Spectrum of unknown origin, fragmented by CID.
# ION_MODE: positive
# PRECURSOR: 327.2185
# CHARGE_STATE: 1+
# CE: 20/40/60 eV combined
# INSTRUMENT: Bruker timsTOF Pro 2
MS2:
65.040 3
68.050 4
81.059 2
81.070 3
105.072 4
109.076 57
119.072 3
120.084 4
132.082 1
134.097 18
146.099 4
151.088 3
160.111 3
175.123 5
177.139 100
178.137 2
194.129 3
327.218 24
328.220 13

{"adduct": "[M+H]+", "precursor_ion": "C19H27N4O+", "formula": "C19H26N4O", "groups": "amide; aniline nitrogen; benzene ring; piperazine; pyrazole", "smiles": "Cc1cccc(N2CCN(C(=O)CC(C)c3cnn(C)c3)CC2)c1"}
